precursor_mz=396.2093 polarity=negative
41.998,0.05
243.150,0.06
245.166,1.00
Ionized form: [M-H]-. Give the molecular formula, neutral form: C23H28FN3O2. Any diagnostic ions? 41.998 = cyanate. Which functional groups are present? amide, urea, benzene ring, piperidine, aryl fluoride. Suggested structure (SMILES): Cc1ccc(CNC(=O)C2(C)CCN(C(=O)Nc3ccc(C)c(F)c3)CC2)cc1. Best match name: N1-(3-FLUORO-4-METHYLPHENYL)-4-METHYL-N4-[(4-METHYLPHENYL)METHYL]PIPERIDINE-1,4-DICARBOXAMIDE. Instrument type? Orbitrap ID-X, MSn scans merged into one pseudo-MS2. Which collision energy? stepped or merged NCE 15/20/40/60.
